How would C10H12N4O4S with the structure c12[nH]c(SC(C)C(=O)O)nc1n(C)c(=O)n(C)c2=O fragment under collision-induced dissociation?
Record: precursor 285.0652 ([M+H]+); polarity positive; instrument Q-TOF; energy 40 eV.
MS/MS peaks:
above 30% of base peak: 212.0369; 155.0150; 239.0603; 182.0387; 99.0016; 184.0186; 154.0436. 5-30%: 152.0458.
Collision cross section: 160.8
